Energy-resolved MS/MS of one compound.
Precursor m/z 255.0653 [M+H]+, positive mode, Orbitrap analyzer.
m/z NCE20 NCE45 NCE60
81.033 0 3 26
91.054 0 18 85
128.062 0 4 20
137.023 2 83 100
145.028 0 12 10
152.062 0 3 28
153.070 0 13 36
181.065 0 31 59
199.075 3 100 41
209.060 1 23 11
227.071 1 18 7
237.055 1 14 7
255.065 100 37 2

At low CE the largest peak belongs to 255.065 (C15H11O4+); by high CE, 137.023 (C7H5O3+) is largest.
Formula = C15H10O4
Np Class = Shikimates and Phenylpropanoids; Flavonoids
Name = Hispidol
Smiles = O=C1C(=Cc2ccc(O)cc2)Oc2cc(O)ccc21
Main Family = Fabaceae
